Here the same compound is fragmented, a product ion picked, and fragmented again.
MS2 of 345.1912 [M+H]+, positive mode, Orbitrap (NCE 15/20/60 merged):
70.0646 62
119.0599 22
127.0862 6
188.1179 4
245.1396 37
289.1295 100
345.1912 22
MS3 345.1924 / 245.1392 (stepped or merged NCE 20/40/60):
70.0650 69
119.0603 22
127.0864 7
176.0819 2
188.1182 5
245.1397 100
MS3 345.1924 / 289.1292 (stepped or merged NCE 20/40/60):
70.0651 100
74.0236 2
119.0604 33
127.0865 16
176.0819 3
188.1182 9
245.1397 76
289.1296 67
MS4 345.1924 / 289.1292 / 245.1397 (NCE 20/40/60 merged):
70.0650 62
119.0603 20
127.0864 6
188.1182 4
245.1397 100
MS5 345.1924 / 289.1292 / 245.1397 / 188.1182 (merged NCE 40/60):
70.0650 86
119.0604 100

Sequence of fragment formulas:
C18H25N4O3+, minus C5H8O2 gives C13H17N4O+
C18H25N4O3+, minus C4H8 gives C14H17N4O3+, minus CO2 gives C13H17N4O+, minus C2H3NO gives C11H14N3+
Question: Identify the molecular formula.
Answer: C18H24N4O3
Question: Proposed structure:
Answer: CC(C)(C)OC(=O)NCC(=O)N1CCC(n2cnc3ccccc32)C1
